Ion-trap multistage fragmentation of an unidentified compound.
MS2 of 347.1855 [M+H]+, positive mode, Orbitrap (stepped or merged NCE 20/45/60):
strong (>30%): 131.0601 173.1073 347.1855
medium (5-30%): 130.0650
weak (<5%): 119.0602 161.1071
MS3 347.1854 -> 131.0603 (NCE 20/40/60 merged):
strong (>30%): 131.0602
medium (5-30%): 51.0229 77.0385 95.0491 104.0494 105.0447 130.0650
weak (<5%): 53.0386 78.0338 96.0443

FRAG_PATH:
C21H23N4O+ -(C13H16N2O)-> C8H7N2+
Chemical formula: C21H22N4O. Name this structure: 2-(1H-INDOL-3-YL)-N-{[1-(PROPAN-2-YL)-1H-1,3-BENZODIAZOL-5-YL]METHYL}ACETAMIDE. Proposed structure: CC(C)n1cnc2cc(CNC(=O)Cc3c[nH]c4ccccc34)ccc21.
